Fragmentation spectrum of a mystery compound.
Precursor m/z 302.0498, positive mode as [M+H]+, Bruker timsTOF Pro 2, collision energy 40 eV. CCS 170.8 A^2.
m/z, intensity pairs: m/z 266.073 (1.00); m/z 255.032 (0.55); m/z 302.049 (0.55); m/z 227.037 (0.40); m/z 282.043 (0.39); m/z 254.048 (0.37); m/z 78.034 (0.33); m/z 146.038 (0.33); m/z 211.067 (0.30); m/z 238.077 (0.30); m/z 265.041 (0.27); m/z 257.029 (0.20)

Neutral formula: C15H9ClFN3O. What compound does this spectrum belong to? 2-[2-(2-chloro-6-fluorophenyl)ethenyl]-3H,4H-pyrido[3,4-d]pyrimidin-4-one. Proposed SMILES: O=c1[nH]c(C=Cc2c(F)cccc2Cl)nc2cnccc12.
